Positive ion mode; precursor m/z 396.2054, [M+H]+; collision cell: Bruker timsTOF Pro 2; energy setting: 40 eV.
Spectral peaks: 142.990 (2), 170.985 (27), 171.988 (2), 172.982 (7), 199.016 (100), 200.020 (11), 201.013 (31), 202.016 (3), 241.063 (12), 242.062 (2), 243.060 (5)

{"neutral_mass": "395.1976", "formula": "C20H30ClN3O3", "fragments": "241.063 C12H14ClO3+, 199.016 C9H8ClO3+", "smiles": "CCCOc1c(Cl)cc(C(=O)N2CCN(C3CCNC3)CC2)cc1OCC"}
